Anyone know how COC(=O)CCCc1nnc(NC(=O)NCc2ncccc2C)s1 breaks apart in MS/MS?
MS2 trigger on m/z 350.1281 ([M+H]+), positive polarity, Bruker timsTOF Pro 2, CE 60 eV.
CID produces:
{106.0661, 1.000}
{168.0236, 0.173}
{142.0441, 0.117}
{79.0554, 0.107}
{77.0398, 0.086}
{149.0717, 0.057}
{123.0923, 0.024}
Collision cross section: 187.9
